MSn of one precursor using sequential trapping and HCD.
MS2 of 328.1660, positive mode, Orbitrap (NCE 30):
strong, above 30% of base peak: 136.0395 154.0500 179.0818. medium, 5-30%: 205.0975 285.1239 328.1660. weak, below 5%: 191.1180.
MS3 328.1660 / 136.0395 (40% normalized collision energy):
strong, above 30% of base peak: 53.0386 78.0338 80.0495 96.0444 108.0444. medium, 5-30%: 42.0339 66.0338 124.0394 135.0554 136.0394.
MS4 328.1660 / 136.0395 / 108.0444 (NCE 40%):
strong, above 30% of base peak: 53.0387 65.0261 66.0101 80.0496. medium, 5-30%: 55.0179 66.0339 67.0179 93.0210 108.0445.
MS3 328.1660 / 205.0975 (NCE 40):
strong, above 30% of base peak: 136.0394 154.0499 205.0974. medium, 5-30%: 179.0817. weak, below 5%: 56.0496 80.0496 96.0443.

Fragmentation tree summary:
C18H22N3O3+, minus C11H16N2O gives C7H6NO2+, minus CO gives C6H6NO+
C18H22N3O3+, minus C7H9NO gives C11H13N2O2+
1. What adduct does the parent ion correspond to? [M+H]+
2. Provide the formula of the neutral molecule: C18H21N3O3
3. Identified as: 3-[4-(2-methoxyphenyl)piperazine-1-carbonyl]-1-methyl-1,2-dihydropyridin-2-one
4. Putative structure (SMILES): COc1ccccc1N1CCN(C(=O)c2cccn(C)c2=O)CC1
